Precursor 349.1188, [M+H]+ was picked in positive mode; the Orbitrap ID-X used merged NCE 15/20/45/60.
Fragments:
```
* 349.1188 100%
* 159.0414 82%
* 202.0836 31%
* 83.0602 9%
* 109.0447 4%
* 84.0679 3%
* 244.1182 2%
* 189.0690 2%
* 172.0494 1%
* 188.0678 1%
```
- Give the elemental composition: C15H19F3N2O2S
- Structure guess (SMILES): O=S(=O)(C1CC1)N1CCN(Cc2cccc(C(F)(F)F)c2)CC1
